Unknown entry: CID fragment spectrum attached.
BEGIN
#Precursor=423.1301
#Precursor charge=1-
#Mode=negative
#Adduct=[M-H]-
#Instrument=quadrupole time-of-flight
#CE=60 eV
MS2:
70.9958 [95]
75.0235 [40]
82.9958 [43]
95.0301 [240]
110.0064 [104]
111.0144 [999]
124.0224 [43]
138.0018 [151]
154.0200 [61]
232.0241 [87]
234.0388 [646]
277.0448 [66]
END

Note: [M-H]- assumed; M = 423.1301 + 1.0073 = 424.1374 Da.
Mass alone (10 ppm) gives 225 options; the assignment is C22H21FN4O2S, error +1.1 ppm, RDBE 14.
Peak-by-peak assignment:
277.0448 C13H10FN2O2S-, loss of C9H10N2
232.0241 C12H7FNOS-, loss of C10H13N3O
138.0018 C6H4NOS-, loss of C16H16FN3O
110.0064 C5H4NS-, loss of C17H16FN3O2
95.0301 C6H4F-, loss of C16H16N4O2S
Conclusion: N-[2-(2-cyclopropylpyrimidin-5-yl)ethyl]-5-(3-fluorobenzamido)-3-methylthiophene-2-carboxamide, C22H21FN4O2S, Cc1cc(NC(=O)c2cccc(F)c2)sc1C(=O)NCCc1cnc(C2CC2)nc1.
